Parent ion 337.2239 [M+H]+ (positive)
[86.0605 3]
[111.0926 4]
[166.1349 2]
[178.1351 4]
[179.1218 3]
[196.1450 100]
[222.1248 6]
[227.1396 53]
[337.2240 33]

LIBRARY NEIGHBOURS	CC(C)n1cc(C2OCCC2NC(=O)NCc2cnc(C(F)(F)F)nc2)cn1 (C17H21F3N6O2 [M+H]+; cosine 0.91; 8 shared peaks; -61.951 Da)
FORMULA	C17H28N4O3
FRAGMENTS	227.1396 C11H19N2O3+; 222.1248 C11H16N3O2+; 196.1450 C10H18N3O+
SMILES	Cc1nn(C)c(C)c1C1OCCC1NC(=O)NC(C)C1CCOC1
INSTRUMENT	Bruker timsTOF Pro 2
COLLISION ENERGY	20 eV
CCS	173.6
